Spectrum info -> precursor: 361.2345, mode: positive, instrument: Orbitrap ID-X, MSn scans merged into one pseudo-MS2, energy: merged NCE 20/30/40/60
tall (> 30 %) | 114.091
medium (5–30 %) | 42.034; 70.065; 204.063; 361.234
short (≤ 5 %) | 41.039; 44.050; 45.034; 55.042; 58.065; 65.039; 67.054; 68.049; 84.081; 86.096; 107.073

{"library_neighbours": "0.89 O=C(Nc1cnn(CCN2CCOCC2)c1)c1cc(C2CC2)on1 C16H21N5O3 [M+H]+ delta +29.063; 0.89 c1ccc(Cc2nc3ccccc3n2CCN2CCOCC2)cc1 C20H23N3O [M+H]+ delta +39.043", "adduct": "[M+H]+", "candidate_formulas": "C18H28N6O2 (-0.4 ppm), C18H36N2OS2 (+0.9 ppm), C23H30F2O (+2.1 ppm); 13 CHNOPSFCl formulas within 5 ppm", "formula": "C18H28N6O2", "fragments": "114.091 C6H12NO+; 84.081 C5H10N+; 70.065 C4H8N+; 42.034 C2H4N+", "smiles": "Cn1cc(C(=O)Nc2cnn(CCN3CCOCC3)c2)c(C(C)(C)C)n1"}
